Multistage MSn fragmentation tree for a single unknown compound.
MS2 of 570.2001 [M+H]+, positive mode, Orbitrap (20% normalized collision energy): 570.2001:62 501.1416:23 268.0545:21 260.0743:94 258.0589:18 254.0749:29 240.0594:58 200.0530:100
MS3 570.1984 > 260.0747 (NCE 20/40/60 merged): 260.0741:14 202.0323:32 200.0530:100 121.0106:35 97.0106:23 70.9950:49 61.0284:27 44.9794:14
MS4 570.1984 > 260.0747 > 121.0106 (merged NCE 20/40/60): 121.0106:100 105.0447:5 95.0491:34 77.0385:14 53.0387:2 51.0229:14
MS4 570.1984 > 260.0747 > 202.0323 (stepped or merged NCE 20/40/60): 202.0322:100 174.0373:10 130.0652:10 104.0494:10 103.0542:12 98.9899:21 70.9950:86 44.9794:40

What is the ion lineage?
C31H32N5O2S2+ -(C17H18N4S)-> C14H14NO2S+ -(C3H6O)-> C11H8NOS+
1. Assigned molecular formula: C31H31N5O2S2
2. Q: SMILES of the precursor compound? COCCCc1sc(-c2ccccc2)nc1C(=O)Nc1ccccc1-c1nc2cc(CN3CCCC3)cnc2s1
